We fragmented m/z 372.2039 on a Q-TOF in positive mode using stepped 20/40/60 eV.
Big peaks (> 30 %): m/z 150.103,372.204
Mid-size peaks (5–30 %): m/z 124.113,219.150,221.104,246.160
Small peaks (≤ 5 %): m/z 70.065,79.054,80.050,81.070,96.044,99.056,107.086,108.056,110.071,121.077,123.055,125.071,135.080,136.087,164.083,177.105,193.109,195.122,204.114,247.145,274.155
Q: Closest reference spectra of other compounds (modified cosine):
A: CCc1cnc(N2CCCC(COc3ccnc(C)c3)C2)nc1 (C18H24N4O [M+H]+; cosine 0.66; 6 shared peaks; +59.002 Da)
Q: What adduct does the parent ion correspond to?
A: [M+H]+
Q: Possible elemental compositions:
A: C12H31ClN7O2P (+0.2 ppm), C19H25N5O3 (+2.4 ppm), C17H22FN9 (-4.3 ppm), C15H31ClFN3O4 (-5.6 ppm), C19H28ClF2N3 (+7.1 ppm); 49 CHNOPSFCl formulas within 10 ppm
Q: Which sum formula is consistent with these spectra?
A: C19H25N5O3
Q: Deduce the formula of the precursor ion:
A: C19H26N5O3+
Q: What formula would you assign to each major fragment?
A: 246.160 C14H20N3O+, 150.103 C8H12N3+, 124.113 C8H14N+
Q: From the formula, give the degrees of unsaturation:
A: 10
Q: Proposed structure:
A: Cn1nccc1N1CCCC(N2C(=O)C3CC4CCCCC4N3C2=O)C1=O
Q: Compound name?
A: 2-[1-(1-methyl-1H-pyrazol-5-yl)-2-oxopiperidin-3-yl]-decahydro-1H-imidazo[1,5-a]indole-1,3-dione
